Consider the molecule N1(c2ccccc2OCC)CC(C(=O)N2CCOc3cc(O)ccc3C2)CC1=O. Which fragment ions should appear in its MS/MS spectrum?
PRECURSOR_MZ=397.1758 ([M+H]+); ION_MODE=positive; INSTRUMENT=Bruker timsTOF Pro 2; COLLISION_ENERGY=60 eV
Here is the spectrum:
pic 77.0390 / 269
pic 79.0547 / 73
pic 93.0342 / 35
pic 94.0657 / 180
pic 95.0497 / 341
pic 106.0659 / 169
pic 107.0736 / 54
pic 108.0810 / 44
pic 120.0451 / 999
pic 121.0655 / 68
pic 122.0610 / 776
pic 126.0549 / 42
pic 134.0603 / 48
pic 135.0688 / 467
pic 148.0772 / 39
pic 150.0923 / 599
Ion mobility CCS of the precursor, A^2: 189.6
